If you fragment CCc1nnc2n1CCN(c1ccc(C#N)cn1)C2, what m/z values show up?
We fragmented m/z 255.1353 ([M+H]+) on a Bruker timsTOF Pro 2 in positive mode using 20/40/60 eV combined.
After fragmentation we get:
m/z = 76.018; 103.029; 110.072; 119.061; 120.057; 130.041; 136.087; 144.056; 146.072; 158.072; 255.136
Int. = 42; 211; 495; 56; 31; 23; 30; 33; 604; 34; 1000
